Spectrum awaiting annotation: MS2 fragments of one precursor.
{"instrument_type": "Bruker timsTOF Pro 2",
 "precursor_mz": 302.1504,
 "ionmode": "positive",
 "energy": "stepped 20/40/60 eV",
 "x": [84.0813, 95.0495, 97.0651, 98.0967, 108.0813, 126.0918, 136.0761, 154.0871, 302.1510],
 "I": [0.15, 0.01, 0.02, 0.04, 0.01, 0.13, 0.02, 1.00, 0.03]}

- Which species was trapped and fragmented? [M+H]+
- Determine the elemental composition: C16H19N3O3
- Which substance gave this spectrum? 3-[3-(2-methoxyphenyl)-1,2,4-oxadiazol-5-yl]-1-methylazepan-2-one
- Deduced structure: COc1ccccc1-c1noc(C2CCCCN(C)C2=O)n1
